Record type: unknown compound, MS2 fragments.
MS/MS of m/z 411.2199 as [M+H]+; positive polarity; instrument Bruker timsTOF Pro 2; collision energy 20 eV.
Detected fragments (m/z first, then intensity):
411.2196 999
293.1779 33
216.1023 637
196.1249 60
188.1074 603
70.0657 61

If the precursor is [M+H]+, then M = 411.2199 - 1.0073 = 410.2126 Da.
Mass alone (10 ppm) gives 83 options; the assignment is C23H27FN4O2, error +2.0 ppm, RDBE 12.
Peak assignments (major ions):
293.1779 C15H22FN4O+, loss of C8H6O
216.1023 C13H14NO2+, loss of C10H14FN3
196.1249 C10H15FN3+, loss of C13H13NO2
188.1074 C12H14NO+, loss of C11H14FN3O
70.0657 C4H8N+, loss of C19H20FN3O2; pyrrolinium (proline/pyrrolidine immonium)
Annotation: O=C(C1CCCN1C(=O)Cc1ccccc1)N1CCCN(c2ncccc2F)CC1, C23H27FN4O2
No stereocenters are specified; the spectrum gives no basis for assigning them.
